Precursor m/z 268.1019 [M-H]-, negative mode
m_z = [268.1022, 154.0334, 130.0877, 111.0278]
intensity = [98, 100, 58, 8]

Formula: C13H19NO3S
Groups: carboxylic acid, amide, thiophene
Smiles: CCC(C)(CC(=O)O)NC(=O)CCc1ccsc1
Instrument: Bruker timsTOF Pro 2
Collision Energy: 20 eV
Ccs: 165.2
